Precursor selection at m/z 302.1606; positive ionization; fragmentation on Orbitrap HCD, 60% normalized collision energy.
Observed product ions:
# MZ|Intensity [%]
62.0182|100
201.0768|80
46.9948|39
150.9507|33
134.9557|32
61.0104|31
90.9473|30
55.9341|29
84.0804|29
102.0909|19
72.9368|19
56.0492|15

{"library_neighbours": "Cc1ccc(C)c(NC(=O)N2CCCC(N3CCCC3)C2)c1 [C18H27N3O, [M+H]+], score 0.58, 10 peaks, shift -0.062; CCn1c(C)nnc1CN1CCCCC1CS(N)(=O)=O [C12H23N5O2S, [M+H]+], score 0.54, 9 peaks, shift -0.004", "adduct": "[M+H]+", "formula": "C15H19N5O2"}
